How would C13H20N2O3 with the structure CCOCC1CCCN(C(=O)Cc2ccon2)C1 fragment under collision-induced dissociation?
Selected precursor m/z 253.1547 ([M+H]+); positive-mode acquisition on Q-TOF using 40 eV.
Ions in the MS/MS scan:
W (up to 5%): 69.0706 | M (5 to 30%): 110.0242 / 81.0706 / 144.1389 / 79.0551 / 70.0662 / 124.0768 / 96.0814 | S (over 30%): 98.0971 / 82.0296
CCS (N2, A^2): 153.7
